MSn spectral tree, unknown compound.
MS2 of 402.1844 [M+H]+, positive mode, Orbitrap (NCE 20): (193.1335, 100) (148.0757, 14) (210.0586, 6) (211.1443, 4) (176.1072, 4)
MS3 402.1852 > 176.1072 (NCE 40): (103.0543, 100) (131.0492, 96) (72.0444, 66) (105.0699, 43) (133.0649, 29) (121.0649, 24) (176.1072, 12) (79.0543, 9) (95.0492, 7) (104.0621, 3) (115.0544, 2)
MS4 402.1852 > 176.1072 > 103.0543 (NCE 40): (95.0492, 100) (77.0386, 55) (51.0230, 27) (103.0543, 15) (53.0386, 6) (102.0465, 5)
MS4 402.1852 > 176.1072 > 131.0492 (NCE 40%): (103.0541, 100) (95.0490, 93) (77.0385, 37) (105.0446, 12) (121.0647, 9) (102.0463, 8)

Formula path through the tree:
C21H28N3O3S+ -(C10H14N2O2S)-> C11H14NO+ -(C3H7NO)-> C8H7+
C21H28N3O3S+ -(C10H14N2O2S)-> C11H14NO+ -(C2H7N)-> C9H7O+
{"formula": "C21H27N3O3S", "smiles": "CN(C)C(=O)c1cccc(CCNC2CCCc3ccc(S(N)(=O)=O)cc32)c1"}
